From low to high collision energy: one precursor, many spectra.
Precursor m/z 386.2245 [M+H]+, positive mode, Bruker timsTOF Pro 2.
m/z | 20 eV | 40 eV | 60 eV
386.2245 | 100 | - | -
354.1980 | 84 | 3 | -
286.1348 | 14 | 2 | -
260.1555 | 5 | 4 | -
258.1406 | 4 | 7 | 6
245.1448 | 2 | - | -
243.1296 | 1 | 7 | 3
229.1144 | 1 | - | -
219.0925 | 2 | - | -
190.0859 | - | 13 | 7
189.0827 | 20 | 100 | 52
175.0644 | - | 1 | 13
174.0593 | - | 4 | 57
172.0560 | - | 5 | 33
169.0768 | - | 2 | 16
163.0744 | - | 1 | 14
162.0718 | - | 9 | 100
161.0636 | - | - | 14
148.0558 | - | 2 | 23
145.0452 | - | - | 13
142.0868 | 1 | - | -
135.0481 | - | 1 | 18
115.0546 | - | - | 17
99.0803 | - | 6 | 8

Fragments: 354.1980 C21H25FN3O+, 286.1348 C16H17FN3O+, 189.0827 C11H10FN2+, 174.0593 C10H7FN2+, 172.0560 C11H7FN+
Formula: C22H28FN3O2
Smiles: C1CC1(COC)CC(=O)N1Cc2cnn(-c3ccc(F)cc3)c2CC(C)(C)C1
